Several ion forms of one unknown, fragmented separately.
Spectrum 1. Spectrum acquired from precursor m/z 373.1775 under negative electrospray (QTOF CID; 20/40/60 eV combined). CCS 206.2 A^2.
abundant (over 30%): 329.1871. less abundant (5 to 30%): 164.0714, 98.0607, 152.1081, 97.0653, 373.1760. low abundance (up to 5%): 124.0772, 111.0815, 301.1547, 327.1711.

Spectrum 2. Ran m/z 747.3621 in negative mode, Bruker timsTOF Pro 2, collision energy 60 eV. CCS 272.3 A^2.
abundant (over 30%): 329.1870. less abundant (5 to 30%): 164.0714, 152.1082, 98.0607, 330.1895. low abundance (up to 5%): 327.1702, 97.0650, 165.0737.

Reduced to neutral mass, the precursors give 374.1848 from 373.1775 as [M-H]-; 374.1847 from 747.3621 as [2M-H]-.
Formula	C20H26N2O5
Fragments	from the [M-H]- precursor, 329.1871 C19H25N2O3-; 164.0714 C9H10NO2-; 152.1081 C9H14NO-; 98.0607 C5H8NO-; 97.0653 C6H9O-
Smiles	CCOc1ccc(C(=O)N2CCC(NC(=O)C3(C(=O)O)CCC3)CC2)cc1
